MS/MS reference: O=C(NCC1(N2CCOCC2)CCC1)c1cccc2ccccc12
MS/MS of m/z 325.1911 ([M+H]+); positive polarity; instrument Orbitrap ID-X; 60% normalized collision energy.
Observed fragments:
[88.075 [0.06] [C4H10NO+]; 126.091 [0.05] [C7H12NO+]; 145.064 [0.12]; 155.049 [1.00] [C11H7O+]; 183.068 [0.03] [C12H9NO+]]
